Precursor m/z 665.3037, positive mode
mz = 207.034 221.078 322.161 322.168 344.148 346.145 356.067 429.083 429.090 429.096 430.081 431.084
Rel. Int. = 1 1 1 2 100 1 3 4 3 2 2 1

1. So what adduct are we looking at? [2M+Na]+
2. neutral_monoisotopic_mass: 321.1576
3. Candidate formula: C17H23NO5
4. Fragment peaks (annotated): 344.148 C17H23NNaO5+
5. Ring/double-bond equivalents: 7
6. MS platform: Bruker timsTOF Pro 2
7. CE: 20 eV
8. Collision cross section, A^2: 235.2
